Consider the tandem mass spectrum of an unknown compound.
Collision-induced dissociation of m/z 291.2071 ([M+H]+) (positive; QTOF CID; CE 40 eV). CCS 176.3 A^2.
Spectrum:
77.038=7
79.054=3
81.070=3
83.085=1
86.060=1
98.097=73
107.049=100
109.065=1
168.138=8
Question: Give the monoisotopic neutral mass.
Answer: 290.1994
Question: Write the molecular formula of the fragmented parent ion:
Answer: C17H27N2O2+
Question: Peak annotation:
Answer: 168.138 C10H18NO+; 107.049 C7H7O+; 98.097 C6H12N+; 79.054 C6H7+; 77.038 C6H5+
Question: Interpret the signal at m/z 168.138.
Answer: C10H18NO+
Question: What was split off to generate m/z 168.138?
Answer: C7H9NO
Question: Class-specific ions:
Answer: 107.049 = hydroxybenzyl; 77.038 = phenyl
Question: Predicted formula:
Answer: C17H26N2O2
Question: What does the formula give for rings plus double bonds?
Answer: 6
Question: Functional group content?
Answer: amide; phenol; secondary amine; benzene ring
Question: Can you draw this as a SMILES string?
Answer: CCCNC(=O)C1(NCc2ccc(O)cc2)CCCCC1
